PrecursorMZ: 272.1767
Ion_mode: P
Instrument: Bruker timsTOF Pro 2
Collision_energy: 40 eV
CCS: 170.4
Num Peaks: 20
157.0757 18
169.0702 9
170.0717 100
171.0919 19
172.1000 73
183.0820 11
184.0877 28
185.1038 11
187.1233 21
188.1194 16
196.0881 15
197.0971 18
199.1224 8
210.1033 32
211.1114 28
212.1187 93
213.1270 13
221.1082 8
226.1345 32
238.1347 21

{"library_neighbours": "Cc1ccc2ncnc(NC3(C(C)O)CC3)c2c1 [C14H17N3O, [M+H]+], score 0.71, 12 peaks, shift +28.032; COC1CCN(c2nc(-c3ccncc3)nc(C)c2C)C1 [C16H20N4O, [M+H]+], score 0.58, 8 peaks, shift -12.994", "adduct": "[M+H]+", "formula": "C16H21N3O", "smiles": "CC(C)c1ccc2ncnc(NC3(C(C)O)CC3)c2c1"}
